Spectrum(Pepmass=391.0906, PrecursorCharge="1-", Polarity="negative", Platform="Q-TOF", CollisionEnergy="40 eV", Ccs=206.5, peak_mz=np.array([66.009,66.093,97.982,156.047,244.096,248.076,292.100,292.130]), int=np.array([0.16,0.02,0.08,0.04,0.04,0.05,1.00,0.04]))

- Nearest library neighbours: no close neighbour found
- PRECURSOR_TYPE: [M-H]-
- MONOISOTOPIC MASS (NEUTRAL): 392.0977
- What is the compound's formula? C17H20N4O3S2
- Precursor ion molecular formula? C17H19N4O3S2-
- Annotated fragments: 292.100 C15H18NO3S-, 248.076 C13H14NO2S-, 156.047 C7H10NOS-, 97.982 C2N3S-
- Structure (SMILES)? Nc1nnc(SCC(=O)NC2(c3ccc4c(c3)OCCO4)CCCC2)s1
